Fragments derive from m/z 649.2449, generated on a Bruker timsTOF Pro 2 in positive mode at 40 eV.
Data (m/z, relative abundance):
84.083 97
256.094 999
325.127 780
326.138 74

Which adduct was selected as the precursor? [2M+H]+. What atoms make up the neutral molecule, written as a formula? C15H15F3N4O. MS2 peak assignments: 325.127 C15H16F3N4O+, 256.094 C13H13F3NO+, 84.083 C5H10N+. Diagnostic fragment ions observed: 84.083 = tetrahydropyridinium (piperidine type). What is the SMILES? O=C(Cc1cc(F)c(F)cc1F)N1CCC(n2ccnn2)CC1.
